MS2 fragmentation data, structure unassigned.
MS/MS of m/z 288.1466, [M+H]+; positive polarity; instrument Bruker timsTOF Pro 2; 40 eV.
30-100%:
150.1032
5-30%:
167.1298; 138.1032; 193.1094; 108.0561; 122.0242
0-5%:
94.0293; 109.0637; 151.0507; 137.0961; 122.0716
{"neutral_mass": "287.1382", "precursor_ion": "C14H18N5O2+", "fragments": "167.1298 C8H15N4+; 150.1032 C8H12N3+; 138.1032 C7H12N3+", "formula": "C14H17N5O2", "rdbe": "9", "groups": "amide, phenol, pyridine", "smiles": "O=C(NCCc1nnc2n1CCCC2)c1ncccc1O"}
